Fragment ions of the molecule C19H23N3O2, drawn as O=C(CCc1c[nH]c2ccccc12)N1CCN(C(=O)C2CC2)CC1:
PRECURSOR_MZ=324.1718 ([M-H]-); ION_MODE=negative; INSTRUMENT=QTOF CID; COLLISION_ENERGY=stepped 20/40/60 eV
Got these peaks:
84.046 301
98.062 46
110.062 41
153.104 999
195.114 518
324.172 854
